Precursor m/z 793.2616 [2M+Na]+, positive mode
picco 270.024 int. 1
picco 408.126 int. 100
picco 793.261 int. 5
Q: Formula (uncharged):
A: C18H24FNO5S
Q: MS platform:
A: Bruker timsTOF Pro 2
Q: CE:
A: 20 eV
Q: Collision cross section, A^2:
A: 279.1
